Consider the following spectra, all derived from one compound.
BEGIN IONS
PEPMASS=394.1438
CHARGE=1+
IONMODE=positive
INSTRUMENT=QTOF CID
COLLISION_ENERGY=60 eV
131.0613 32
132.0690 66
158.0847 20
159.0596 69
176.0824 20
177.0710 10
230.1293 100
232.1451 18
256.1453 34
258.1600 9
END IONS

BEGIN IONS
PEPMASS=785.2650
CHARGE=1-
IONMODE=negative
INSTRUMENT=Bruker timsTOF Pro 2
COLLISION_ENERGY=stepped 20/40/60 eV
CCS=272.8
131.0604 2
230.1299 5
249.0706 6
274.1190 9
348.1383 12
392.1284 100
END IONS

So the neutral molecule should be 393.1365 from 394.1438 as [M+H]+, 393.1361 from 785.2650 as [2M-H]-.
{"formula": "C18H23N3O5S", "fragments": "from the [2M-H]- precursor, 392.1284 C18H22N3O5S-, 249.0706 C12H13N2O2S-, 230.1299 C13H16N3O-", "smiles": "Cc1nc2cc(C(=O)NC(C(=O)O)C(C)C)ccc2n1C1CCS(=O)(=O)C1"}
